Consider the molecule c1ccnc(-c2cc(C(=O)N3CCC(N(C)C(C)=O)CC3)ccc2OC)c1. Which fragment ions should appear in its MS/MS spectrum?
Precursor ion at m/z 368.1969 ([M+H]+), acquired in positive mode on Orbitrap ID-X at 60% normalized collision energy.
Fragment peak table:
M/Z, I
154.0653, 5
155.0732, 3
156.0809, 9
166.0654, 3
169.0524, 100
184.0760, 64
212.0710, 68
